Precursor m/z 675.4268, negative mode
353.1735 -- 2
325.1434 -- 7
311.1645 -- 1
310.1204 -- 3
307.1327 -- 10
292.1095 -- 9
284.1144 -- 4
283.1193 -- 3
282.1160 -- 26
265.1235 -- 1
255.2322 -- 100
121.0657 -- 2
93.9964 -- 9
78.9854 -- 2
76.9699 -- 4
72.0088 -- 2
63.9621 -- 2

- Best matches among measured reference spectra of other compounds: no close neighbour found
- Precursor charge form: [M+HCOO]-
- Neutral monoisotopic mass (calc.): 630.4296
- Suggest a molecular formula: C38H59FO6
- Parent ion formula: C39H60FO8-
- What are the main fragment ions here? 325.1434 C20H21O4-, 310.1204 C19H18O4-, 255.2322 C16H31O2-
- MS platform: Orbitrap ID-X
- Which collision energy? 60% (normalized)
